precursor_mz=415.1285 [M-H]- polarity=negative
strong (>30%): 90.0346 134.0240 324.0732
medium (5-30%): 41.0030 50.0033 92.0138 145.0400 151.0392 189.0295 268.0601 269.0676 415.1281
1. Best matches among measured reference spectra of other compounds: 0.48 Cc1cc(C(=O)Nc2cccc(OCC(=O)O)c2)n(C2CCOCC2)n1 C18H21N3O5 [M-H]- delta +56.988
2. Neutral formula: C24H20N2O5
3. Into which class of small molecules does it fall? Azoles / Pyrazoles
4. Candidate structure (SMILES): COC(=O)c1ccc(Oc2cn[nH]c2-c2ccc(OCc3ccccc3)cc2O)cc1
5. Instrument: Orbitrap ID-X, MSn scans merged into one pseudo-MS2
6. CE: stepped or merged NCE 20/30/40/60
